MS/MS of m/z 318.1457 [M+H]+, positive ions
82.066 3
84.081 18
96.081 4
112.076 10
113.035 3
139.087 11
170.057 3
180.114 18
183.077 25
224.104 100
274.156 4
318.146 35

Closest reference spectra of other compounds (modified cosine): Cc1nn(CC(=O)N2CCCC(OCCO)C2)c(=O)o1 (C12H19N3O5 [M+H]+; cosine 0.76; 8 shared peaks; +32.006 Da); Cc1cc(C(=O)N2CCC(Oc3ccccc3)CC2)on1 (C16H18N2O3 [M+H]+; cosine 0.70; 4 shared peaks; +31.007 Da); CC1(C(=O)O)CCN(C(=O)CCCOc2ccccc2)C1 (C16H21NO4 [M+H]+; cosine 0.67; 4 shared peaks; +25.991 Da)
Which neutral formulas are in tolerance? C12H26F2NO2PS (-1.8 ppm), C16H19N3O4 (+2.7 ppm), C10H21F2N3O6 (-4.5 ppm), C16H20ClN5 (-7.3 ppm), C13H20F5NO2 (-9.4 ppm); 41 CHNOPSFCl formulas within 10 ppm
Anyone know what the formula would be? C16H19N3O4
Precursor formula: C16H20N3O4+
Functional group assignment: amide; benzene ring; pyrrolidine
Elucidated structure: Cc1nn(CC(=O)N2CCCC2COc2ccccc2)c(=O)o1
What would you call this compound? 5-methyl-3-{2-oxo-2-[(2S)-2-(phenoxymethyl)pyrrolidin-1-yl]ethyl}-2,3-dihydro-1,3,4-oxadiazol-2-one
Which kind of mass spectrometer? Bruker timsTOF Pro 2
Energy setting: stepped 20/40/60 eV
Collision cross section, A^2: 170.4
